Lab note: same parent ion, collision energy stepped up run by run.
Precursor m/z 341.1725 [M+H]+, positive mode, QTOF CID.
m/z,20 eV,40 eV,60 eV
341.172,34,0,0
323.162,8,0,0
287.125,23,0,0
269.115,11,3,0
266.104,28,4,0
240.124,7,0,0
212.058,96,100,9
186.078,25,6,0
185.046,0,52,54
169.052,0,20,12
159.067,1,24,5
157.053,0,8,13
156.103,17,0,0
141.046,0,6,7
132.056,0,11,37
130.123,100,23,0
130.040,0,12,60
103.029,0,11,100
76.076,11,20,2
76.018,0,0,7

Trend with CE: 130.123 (C7H16NO+) dominant early, 103.029 (C6H3N2+) dominant late.
Question: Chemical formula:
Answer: C17H20N6O2
Question: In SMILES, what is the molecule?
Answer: N#Cc1cccnc1-n1cc(NC(=O)N(CCCO)C2CCC2)cn1
